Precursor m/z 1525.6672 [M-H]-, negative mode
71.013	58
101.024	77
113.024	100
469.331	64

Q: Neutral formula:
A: C70H110O36
Q: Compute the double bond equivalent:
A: 16
Q: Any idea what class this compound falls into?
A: Terpene glycosides
Q: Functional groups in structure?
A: carboxylic acid, ester, aldehyde, alcohol, glycoside
Q: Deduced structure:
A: O(C1OC(C)C(OC2OCC(O)C(O)C2O)C(O)C1O)C1C(C)OC(OC(=O)C23CCC(C)(C)CC2C2=CCC4C5(C)CCC(OC6OC(C(=O)O)C(O)C(OC7OCC(O)C(O)C7O)C6OC6OC(CO)C(O)C(O)C6O)C(C)(C=O)C5CCC4(C)C2(C)CC3O)C(O)C1OC1OC(C)C(O)C(O)C1O
Q: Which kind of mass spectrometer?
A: Orbitrap ID-X
Q: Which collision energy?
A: stepped or merged NCE 20/45/60
